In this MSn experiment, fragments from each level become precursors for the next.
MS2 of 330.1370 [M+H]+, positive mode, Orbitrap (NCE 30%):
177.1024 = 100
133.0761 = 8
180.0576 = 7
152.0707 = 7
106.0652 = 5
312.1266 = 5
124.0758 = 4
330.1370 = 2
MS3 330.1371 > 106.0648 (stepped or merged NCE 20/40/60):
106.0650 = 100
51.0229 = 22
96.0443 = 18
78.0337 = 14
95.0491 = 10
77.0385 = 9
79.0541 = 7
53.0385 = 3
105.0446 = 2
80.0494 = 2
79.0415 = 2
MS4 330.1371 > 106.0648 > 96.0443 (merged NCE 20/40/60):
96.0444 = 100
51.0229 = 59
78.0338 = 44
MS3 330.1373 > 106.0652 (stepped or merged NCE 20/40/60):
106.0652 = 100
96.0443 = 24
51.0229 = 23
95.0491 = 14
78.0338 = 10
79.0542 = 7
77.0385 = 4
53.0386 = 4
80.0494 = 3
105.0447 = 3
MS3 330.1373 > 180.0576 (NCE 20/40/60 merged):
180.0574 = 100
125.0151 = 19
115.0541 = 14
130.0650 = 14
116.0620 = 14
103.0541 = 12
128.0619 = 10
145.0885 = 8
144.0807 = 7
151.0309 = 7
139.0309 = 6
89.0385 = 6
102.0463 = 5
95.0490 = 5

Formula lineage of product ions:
C18H21ClN3O+ -(C11H13ClN2O)-> C7H8N+
C18H21ClN3O+ -(C11H13ClN2O)-> C7H8N+
C18H21ClN3O+ -(C8H10N2O)-> C10H11ClN+
Q: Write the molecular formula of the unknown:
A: C18H20ClN3O
Q: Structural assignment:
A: CCc1cccnc1C(=O)N1CCNCC1c1cccc(Cl)c1
